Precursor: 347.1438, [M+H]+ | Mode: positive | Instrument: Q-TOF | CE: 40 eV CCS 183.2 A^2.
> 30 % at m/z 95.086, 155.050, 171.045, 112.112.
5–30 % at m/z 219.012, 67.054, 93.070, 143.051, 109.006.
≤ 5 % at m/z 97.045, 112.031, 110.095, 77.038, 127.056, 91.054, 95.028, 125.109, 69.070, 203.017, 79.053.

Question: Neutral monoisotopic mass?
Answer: 346.1363
Question: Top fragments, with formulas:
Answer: 219.012 C8H8FO4S+, 155.050 C8H8FO2+, 143.051 C7H8FO2+, 112.112 C7H14N+, 97.045 C6H6F+, 95.086 C7H11+, 93.070 C7H9+, 67.054 C5H7+
Question: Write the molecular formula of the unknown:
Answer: C15H23FN2O4S
Question: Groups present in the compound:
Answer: methoxy, primary amine, sulfonamide, benzene ring, aryl fluoride
Question: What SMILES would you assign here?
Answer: COc1cc(F)c(S(=O)(=O)NC2CCCCC2CN)cc1OC
Question: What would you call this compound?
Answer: N-[2-(aminomethyl)cyclohexyl]-2-fluoro-4,5-dimethoxybenzene-1-sulfonamide
